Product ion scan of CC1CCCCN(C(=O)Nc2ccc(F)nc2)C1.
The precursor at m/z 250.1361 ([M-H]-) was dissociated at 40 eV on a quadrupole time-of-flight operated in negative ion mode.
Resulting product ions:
**high [> 30 %]** 137.016 [C6H2FN2O-]
**mid [5–30 %]** 65.999 [C3NO-]	109.020 [C5H2FN2-]	111.037 [C5H4FN2-]
**low [≤ 5 %]** 89.015 [C5HN2-]	250.137 [C13H17FN3O-]
